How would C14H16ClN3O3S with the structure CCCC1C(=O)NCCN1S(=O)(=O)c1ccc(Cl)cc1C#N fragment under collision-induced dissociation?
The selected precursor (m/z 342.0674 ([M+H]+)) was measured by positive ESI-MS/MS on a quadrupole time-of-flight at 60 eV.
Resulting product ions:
strong (>30%): 84.0806
medium (5-30%): 72.0810 100.0187 135.9954 151.9895 164.0014
weak (<5%): 70.0649
CCS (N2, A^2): 171.8
